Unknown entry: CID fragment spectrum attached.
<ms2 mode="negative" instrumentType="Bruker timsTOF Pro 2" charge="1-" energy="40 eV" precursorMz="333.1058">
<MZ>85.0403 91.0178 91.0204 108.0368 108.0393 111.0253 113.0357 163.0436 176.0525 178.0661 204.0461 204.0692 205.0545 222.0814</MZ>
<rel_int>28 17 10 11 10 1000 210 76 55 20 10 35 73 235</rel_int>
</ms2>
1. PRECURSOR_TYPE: [M-H]-
2. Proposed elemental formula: C17H16F2N2O3
3. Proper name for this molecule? 2-({4-fluoro-3-[(4-fluorophenoxy)methyl]phenyl}formamido)propanamide
4. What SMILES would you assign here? CC(NC(=O)c1ccc(F)c(COc2ccc(F)cc2)c1)C(N)=O
